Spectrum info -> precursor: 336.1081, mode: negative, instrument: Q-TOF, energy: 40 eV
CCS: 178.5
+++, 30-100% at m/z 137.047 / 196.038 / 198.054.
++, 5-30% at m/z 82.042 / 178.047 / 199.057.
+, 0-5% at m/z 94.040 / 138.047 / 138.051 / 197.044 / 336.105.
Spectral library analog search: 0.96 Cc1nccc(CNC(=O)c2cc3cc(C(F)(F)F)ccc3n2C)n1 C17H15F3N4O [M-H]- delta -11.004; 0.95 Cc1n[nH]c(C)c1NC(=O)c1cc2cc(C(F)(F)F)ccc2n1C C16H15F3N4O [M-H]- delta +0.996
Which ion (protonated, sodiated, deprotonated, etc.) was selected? [M-H]-
Molecular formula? C15H14F3N5O
Fragment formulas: 198.054 C10H7F3N-; 196.038 C10H5F3N-; 178.047 C10H6F2N-; 137.047 C5H5N4O-; 94.040 C4H4N3-
What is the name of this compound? 1-methyl-N-[2-(4H-1,2,4-triazol-3-yl)ethyl]-5-(trifluoromethyl)-1H-indole-2-carboxamide
Proposed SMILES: Cn1c(C(=O)NCCc2nnc[nH]2)cc2cc(C(F)(F)F)ccc21
